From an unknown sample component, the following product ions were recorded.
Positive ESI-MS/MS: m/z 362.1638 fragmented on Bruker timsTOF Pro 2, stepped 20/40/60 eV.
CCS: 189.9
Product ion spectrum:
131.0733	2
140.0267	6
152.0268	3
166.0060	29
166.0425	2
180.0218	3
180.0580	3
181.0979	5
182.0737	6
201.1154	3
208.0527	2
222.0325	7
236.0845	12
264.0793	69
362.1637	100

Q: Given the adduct [M+H]+, what is the neutral mass? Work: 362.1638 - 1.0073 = 361.1565 Da.
Q: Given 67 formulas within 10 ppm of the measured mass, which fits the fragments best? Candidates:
C12H24ClN9S +0.4 ppm, 100%
C14H21F2N5O4 +1.0 ppm, 100%
C17H23N5O2S -2.0 ppm, 100%
C19H24ClN3O2 +2.3 ppm, 100%
C14H25Cl2N7 +4.6 ppm, 100%
Explained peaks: C19H24ClN3O2 ties C14H25Cl2N7. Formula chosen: C19H24ClN3O2 (+2.3 ppm, RDBE 9).
Taking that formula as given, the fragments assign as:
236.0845 C13H15ClNO+, loss of C6H10N2O
182.0737 C10H13ClN+, loss of C9H12N2O2
181.0979 C9H13N2O2+, loss of C10H12ClN
180.0218 C9H7ClNO+, loss of C10H18N2O
166.0060 C8H5ClNO+, loss of C11H20N2O
152.0268 C8H7ClN+, loss of C11H18N2O2
140.0267 C7H7ClN+, loss of C12H18N2O2
Structural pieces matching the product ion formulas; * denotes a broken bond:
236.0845 *CCC(=O)N1CCCCc2c(Cl)cccc21
182.0737 *N1CCCCc2c(Cl)cccc21
181.0979 *C(=O)CCc1nc(C(C)(C)C)no1
So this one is 3-(3-tert-butyl-1,2,4-oxadiazol-5-yl)-1-(6-chloro-2,3,4,5-tetrahydro-1H-1-benzazepin-1-yl)propan-1-one, C19H24ClN3O2, with SMILES CC(C)(C)c1noc(CCC(=O)N2CCCCc3c(Cl)cccc32)n1.
